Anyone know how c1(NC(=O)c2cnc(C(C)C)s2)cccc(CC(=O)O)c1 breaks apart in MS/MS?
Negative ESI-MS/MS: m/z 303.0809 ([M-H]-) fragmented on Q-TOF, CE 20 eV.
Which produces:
Large (>30%): 259.092
Medium (5-30%): 126.038 / 132.046
Small (<5%): 303.081
